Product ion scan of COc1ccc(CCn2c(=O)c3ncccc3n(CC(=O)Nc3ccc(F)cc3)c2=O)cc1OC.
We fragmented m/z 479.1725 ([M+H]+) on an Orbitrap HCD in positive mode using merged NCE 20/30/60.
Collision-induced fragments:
# m/z (Th),Intensity,annotation
165.0910,1.00,C10H13O2+
150.0675,0.28,
368.1240,0.18,C19H18N3O5+
479.1724,0.15,C25H24FN4O5+
105.0697,0.08,C8H9+
133.0647,0.06,C9H9O+
134.0726,0.05,
340.1294,0.04,C18H18N3O4+
135.0440,0.03,C8H7O2+
135.0804,0.03,C9H11O+
79.0540,0.03,C6H7+
103.0541,0.02,C8H7+
